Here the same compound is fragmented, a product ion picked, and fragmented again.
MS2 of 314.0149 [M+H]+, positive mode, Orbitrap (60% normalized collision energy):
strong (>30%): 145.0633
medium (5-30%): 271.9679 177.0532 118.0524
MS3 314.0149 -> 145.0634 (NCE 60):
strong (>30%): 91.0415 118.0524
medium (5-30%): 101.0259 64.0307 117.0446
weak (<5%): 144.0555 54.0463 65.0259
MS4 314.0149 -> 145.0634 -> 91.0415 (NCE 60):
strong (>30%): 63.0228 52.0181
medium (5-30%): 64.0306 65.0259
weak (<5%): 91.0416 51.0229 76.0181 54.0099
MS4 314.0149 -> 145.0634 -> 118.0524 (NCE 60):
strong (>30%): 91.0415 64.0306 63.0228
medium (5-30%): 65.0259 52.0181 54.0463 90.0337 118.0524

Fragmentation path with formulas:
C11H13IN3+ -(C3H6I)-> C8H7N3+ -(C2H2N2)-> C6H5N+
C11H13IN3+ -(C3H6I)-> C8H7N3+ -(CHN)-> C7H6N2+
Q: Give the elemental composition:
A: C11H12IN3
Q: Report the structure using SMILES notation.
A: CC(C)Nc1ncnc2ccc(I)cc12
Q: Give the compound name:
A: 6-iodo-N-(propan-2-yl)quinazolin-4-amine
